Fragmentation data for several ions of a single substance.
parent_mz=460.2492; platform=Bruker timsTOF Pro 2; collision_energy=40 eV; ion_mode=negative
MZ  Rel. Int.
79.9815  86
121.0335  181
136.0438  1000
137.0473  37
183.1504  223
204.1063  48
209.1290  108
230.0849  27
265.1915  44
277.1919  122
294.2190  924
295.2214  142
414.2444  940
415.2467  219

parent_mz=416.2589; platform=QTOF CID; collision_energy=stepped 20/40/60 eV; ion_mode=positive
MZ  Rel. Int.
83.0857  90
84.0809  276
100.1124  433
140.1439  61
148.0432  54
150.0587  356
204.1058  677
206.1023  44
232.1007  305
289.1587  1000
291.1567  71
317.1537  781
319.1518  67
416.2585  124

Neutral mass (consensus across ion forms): 415.2510 from 460.2492 as [M+HCOO]-; 415.2516 from 416.2589 as [M+H]+
Formula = C20H37N3O4S
Fragments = from the [M+H]+ precursor, 317.1537 C14H25N2O4S+, 289.1587 C13H25N2O3S+, 204.1058 C9H18NO2S+, 150.0587 C5H12NO2S+, 100.1124 C6H14N+
Smiles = CCCCS(=O)(=O)N1CCC(C(=O)NC(C)(C)C(=O)NCC2CCCC2)CC1
